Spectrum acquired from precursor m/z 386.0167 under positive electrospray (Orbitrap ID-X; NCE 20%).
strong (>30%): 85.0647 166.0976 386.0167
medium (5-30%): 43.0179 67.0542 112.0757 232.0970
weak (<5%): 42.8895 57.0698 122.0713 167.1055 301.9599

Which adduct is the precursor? [M+H]+. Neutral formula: C14H16BrN3O3S. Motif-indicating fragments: 57.0698 = butyl cation. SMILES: O=S(=O)(Nc1cnn(CC2CCCO2)c1)c1cccc(Br)c1.
